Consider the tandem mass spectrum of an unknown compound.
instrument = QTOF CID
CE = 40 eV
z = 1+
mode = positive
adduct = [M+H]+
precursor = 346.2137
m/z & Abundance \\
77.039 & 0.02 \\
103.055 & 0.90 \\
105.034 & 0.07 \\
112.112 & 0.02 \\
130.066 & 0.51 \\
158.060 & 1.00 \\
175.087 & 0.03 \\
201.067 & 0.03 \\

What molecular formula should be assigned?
C19H27N3O3
Deduced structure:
CC(C)C(O)C(C)(C)CNC(=O)NCc1coc(-c2ccccc2)n1
